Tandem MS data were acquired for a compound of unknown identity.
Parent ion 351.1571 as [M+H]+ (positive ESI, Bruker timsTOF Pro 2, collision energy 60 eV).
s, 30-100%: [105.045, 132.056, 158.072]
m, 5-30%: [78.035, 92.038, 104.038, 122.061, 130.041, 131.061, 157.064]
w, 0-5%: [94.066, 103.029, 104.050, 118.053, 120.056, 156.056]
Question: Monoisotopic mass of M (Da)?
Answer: 350.1491
Question: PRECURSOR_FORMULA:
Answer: C18H19N6O2+
Question: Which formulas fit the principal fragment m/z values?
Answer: 158.072 C9H8N3+; 132.056 C7H6N3+; 131.061 C8H7N2+; 105.045 C6H5N2+; 104.038 C6H4N2+
Question: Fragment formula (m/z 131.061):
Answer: C8H7N2+
Question: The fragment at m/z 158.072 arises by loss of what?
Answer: C9H11N3O2
Question: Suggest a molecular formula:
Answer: C18H18N6O2
Question: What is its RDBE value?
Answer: 13
Question: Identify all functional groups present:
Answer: lactam, aniline nitrogen, nitrile, pyridine
Question: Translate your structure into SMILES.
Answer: N#Cc1cnccc1N1CC(N2CC(c3nc(C4CC4)no3)CC2=O)C1
